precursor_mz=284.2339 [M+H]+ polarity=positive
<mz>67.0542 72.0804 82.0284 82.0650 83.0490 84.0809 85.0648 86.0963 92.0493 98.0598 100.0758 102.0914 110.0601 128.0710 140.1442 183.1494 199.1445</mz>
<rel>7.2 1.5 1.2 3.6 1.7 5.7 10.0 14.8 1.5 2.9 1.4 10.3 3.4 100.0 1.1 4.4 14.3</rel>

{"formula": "C15H29N3O2", "precursor_ion": "C15H30N3O2+", "fragments": "199.1445 C10H19N2O2+, 128.0710 C6H10NO2+, 102.0914 C5H12NO+, 86.0963 C5H12N+, 85.0648 C5H9O+", "smiles": "C1CCCCN1C(C)(C)CNC(=O)N1CCC(CO)C1", "name": "3-(hydroxymethyl)-N-[2-methyl-2-(piperidin-1-yl)propyl]pyrrolidine-1-carboxamide", "instrument": "Bruker timsTOF Pro 2", "collision_energy": "40 eV", "ccs": "170.3"}
